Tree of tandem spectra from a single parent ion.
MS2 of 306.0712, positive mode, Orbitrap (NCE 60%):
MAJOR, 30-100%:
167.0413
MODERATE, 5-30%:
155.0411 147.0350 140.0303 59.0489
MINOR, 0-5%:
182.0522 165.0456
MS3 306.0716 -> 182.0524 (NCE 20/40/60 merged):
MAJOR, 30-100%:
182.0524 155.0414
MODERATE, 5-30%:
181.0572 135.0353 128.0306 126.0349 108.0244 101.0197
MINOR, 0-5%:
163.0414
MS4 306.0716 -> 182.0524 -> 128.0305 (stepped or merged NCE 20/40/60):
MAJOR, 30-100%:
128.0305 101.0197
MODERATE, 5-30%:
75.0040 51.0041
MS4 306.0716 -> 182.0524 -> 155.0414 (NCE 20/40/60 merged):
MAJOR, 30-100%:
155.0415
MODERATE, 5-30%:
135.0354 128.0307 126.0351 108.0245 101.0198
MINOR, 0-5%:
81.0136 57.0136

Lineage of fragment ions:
C11H14F2N3O3S+ -(C3H8O3S)-> C8H6F2N3+ -(C2H2N2)-> C6H4F2N+
C11H14F2N3O3S+ -(C3H8O3S)-> C8H6F2N3+ -(CHN)-> C7H5F2N2+
ADDUCT: [M+H]+
FORMULA: C11H13F2N3O3S
SMILES: COCCS(=O)(=O)NCc1nc2c(F)c(F)ccc2[nH]1
